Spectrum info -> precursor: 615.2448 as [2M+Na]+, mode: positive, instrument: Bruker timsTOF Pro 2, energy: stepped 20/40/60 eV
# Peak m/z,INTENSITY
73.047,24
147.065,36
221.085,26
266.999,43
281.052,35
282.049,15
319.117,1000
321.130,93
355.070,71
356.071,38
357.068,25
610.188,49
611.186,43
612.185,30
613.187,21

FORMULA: C16H16N4O2
FRAGMENTS: 319.117 C16H16N4NaO2+
